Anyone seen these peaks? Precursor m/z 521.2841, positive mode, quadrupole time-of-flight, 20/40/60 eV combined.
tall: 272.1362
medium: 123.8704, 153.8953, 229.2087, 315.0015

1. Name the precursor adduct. [2M+Na]+
2. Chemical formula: C13H19N3O2
